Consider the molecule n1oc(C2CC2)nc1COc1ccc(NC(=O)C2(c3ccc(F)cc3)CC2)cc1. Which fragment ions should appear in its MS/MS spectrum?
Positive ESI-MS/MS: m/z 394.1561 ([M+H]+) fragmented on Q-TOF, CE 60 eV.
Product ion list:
135.0609 100%, 115.0547 99%, 133.0454 51%, 109.0453 44%, 162.0669 5%, 123.0562 3%, 108.0448 3%, 83.0301 3%, 147.0565 2%, 119.0606 2%, 148.0614 2%
